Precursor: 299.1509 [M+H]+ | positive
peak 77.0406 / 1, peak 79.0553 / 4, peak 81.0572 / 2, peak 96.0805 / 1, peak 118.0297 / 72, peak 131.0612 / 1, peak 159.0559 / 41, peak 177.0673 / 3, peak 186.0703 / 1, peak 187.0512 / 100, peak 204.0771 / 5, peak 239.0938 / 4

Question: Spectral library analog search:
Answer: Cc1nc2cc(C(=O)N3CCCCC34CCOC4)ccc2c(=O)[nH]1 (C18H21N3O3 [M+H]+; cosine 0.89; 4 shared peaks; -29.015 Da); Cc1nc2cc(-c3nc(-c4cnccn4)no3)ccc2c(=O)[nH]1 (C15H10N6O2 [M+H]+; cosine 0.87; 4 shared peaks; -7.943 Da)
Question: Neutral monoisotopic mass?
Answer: 298.1430
Question: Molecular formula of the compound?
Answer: C16H18N4O2
Question: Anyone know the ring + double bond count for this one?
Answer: 10
Question: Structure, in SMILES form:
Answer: Cc1nc2cc(C(=O)N3CC4CCC4(N)C3)ccc2c(=O)[nH]1
Question: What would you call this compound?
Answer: rac-7-[(1R,5S)-1-amino-3-azabicyclo[3.2.0]heptane-3-carbonyl]-2-methyl-3,4-dihydroquinazolin-4-one
Question: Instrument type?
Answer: Bruker timsTOF Pro 2
Question: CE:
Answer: 40 eV
Question: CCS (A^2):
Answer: 197.1
